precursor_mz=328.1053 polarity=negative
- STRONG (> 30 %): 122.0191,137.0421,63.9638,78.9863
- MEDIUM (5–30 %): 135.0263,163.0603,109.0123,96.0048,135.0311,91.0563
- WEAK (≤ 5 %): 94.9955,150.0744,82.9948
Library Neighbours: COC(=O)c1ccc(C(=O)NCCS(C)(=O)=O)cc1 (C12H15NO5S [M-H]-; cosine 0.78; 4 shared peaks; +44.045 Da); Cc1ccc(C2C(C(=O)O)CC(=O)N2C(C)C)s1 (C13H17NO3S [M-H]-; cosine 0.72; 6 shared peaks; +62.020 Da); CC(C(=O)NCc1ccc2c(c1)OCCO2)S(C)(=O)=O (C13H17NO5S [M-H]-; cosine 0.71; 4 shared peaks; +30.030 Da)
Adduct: [M-H]-
Candidate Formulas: C15H23NO3S2 (+1.9 ppm), C11H19F3N3O3P (+2.9 ppm), C10H21FN3O6P (-8.0 ppm); 53 CHNOPSFCl formulas within 10 ppm
Formula: C15H23NO3S2
Smiles: CS(=O)(=O)CCCNC(=O)C1(c2cccs2)CCCCC1
Name: N-(3-methanesulfonylpropyl)-1-(thiophen-2-yl)cyclohexane-1-carboxamide
Instrument: Bruker timsTOF Pro 2
Collision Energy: 60 eV
Ccs: 174.2
